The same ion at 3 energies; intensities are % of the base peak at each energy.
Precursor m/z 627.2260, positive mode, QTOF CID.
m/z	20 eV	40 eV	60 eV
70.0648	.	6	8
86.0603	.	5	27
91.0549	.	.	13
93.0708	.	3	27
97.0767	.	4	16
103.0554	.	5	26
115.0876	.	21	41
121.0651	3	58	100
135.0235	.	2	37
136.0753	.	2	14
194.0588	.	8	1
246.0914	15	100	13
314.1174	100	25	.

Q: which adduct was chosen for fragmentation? [2M+H]+. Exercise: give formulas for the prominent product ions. 136.0753 C8H10NO+, 121.0651 C8H9O+, 115.0876 C5H11N2O+, 103.0554 C8H7+, 97.0767 C5H9N2+, 93.0708 C7H9+, 91.0549 C7H7+, 86.0603 C4H8NO+. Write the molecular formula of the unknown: C13H19N3O4S. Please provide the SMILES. O=C1CCN(S(=O)(=O)N2CCCC2c2ccco2)CCN1. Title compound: 1-{[2-(furan-2-yl)pyrrolidin-1-yl]sulfonyl}-1,4-diazepan-5-one.
